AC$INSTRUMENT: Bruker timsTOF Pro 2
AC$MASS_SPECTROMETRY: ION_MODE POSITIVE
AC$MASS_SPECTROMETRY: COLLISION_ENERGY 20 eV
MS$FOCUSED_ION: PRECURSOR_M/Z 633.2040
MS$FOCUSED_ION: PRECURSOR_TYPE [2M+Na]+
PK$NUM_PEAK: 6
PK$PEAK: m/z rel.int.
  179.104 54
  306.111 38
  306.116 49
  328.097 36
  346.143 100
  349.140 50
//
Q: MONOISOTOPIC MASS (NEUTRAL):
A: 305.1086
Q: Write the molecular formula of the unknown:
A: C16H19NO3S
Q: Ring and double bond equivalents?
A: 8
Q: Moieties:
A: amide; methoxy; benzene ring; thiophene
Q: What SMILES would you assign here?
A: c1csc(C(=O)NC(COC)c2ccc(OCC)cc2)c1
